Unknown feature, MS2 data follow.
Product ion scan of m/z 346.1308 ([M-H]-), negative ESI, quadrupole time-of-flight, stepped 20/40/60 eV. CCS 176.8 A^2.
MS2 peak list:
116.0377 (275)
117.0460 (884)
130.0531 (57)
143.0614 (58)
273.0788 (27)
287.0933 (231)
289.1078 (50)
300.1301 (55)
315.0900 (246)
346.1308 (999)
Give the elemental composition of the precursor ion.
C19H16N5O2-
What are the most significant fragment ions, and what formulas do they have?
315.0900 C18H11N4O2-; 287.0933 C17H11N4O-; 143.0614 C9H7N2-; 117.0460 C7H5N2-; 116.0377 C7H4N2-
Q: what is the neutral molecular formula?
C19H17N5O2
Top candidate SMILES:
c1c(NC(=O)c2ccc3[nH]cnc3c2)ccc2ccn(CC(=O)NC)c12
